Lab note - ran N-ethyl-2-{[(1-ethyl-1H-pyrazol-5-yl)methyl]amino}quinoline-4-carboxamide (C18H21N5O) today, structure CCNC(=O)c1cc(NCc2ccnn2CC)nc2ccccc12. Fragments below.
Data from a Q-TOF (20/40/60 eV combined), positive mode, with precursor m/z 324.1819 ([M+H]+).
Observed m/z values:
81.0458 ... 536
97.0772 ... 41
109.0770 ... 776
128.0503 ... 42
183.0562 ... 20
228.1141 ... 723
279.1246 ... 27
324.1823 ... 999
Ion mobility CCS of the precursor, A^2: 180.9
